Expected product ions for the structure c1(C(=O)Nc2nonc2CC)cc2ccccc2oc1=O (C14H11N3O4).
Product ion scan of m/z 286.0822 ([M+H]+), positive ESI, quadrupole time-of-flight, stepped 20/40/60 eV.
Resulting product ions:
#	M/Z	Relative intensity	annotation
1	173.0243	100	C10H5O3+
2	101.0391	16	C8H5+
3	89.0391	13
4	145.0294	6	C9H5O2+
5	75.0234	4
6	191.0348	4
7	129.0408	2
